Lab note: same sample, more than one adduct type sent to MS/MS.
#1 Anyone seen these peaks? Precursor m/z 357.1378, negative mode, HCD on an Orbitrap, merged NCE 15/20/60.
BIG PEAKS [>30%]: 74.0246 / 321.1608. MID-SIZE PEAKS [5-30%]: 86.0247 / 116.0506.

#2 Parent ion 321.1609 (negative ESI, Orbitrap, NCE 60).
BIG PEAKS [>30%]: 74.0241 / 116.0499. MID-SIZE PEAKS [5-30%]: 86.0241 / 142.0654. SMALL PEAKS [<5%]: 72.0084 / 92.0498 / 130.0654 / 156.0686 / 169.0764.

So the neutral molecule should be 322.1684 from 357.1378 as [M+Cl]-; 322.1682 from 321.1609 as [M-H]-.
- Assigned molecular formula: C20H22N2O2
- Exercise: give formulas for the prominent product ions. from the [M+Cl]- precursor, 321.1608 C20H21N2O2-; 116.0506 C8H6N-; 86.0247 C3H4NO2-; 74.0246 C2H4NO2-
- Assigned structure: c1ccccc1C(C)CNC(Cc1c[nH]c2ccccc12)C(=O)O
- Annotated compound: N-(2-phenylpropyl)tryptophan
